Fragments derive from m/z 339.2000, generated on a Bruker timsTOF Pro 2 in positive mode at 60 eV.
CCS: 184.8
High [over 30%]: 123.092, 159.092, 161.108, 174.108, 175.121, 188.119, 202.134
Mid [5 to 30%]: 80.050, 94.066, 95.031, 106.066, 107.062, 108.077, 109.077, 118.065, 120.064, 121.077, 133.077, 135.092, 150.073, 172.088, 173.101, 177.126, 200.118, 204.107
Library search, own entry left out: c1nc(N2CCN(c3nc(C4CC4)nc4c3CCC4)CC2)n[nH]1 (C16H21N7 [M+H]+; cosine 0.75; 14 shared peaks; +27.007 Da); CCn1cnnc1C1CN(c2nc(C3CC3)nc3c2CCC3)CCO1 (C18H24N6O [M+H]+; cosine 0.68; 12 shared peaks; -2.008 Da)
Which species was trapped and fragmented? [M+H]+
Possible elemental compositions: C15H29F2N2O2P (-2.2 ppm), C17H24F2N4O (+2.7 ppm), C11H26N6O6 (+4.0 ppm); 27 CHNOPSFCl formulas within 10 ppm
Identify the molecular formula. C17H24F2N4O
Label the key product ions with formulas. 202.134 C12H16N3+, 188.119 C11H14N3+, 161.108 C10H13N2+, 159.092 C10H11N2+, 121.077 C7H9N2+
Q: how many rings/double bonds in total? 7
Propose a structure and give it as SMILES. OCC(F)(F)CN1CCN(c2nc(C3CC3)nc3c2CCC3)CC1
